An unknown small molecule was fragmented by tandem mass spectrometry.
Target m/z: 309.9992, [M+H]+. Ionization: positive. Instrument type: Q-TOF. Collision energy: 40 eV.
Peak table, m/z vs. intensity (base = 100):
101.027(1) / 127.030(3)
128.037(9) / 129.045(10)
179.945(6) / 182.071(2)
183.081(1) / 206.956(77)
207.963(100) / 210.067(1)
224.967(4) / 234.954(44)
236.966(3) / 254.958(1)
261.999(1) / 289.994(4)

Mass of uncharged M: 308.9913
What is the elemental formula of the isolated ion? C12H10BrFN3O+
Write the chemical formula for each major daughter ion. 289.994 C12H9BrN3O+, 207.963 C8H5BrN2+, 129.045 C8H5N2+, 128.037 C8H4N2+
Assignment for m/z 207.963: C8H5BrN2+
Which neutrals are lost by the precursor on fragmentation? FH (hydrogen fluoride) to 289.994
Identify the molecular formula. C12H9BrFN3O
Count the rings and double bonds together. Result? 9
Q: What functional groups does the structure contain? amide, benzene ring, aryl bromide
Write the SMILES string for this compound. O=C(NC1CC1F)c1cc(Br)c2nccnc2c1
